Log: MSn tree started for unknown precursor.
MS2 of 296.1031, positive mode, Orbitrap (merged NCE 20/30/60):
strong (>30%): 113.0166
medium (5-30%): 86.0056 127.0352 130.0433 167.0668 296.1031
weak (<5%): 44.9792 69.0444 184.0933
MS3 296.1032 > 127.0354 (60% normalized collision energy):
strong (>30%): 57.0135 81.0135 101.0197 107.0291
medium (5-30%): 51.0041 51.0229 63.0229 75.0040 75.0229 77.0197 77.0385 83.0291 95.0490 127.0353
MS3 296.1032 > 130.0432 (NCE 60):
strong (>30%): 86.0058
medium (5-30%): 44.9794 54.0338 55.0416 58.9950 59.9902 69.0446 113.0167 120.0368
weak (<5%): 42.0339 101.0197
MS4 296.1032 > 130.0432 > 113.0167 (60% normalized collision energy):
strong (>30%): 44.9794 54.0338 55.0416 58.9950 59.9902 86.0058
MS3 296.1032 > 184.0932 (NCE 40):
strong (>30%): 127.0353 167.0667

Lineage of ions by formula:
C14H16F2N3S+ -(C7H11N3S)-> C7H5F2+
C14H16F2N3S+ -(C10H8F2)-> C4H8N3S+ -(H3N)-> C4H5N2S+
How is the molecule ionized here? [M+H]+
Molecular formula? C14H15F2N3S
Any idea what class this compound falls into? Benzenoids / Tetralins
Give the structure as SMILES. C1CC(n2c(CN)c[nH]c2=S)Cc2cc(F)cc(F)c21
Compound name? Nepicastat
